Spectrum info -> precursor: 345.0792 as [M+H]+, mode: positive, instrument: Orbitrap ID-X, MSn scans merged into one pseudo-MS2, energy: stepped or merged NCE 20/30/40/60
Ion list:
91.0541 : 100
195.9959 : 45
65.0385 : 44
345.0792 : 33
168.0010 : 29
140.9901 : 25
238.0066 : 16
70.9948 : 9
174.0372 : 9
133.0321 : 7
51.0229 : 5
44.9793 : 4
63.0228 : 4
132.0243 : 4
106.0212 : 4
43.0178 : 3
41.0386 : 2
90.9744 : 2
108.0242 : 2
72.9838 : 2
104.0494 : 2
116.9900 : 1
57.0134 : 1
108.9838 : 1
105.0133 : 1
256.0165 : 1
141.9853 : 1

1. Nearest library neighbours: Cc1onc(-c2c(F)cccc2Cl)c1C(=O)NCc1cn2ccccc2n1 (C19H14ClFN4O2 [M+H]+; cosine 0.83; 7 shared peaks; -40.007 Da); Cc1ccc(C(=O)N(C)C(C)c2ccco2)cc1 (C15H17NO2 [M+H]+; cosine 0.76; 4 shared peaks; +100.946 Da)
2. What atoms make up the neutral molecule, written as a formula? C18H14ClFN2O2
3. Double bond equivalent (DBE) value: 12
4. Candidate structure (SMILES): Cc1onc(-c2c(F)cccc2Cl)c1C(=O)NCc1ccccc1
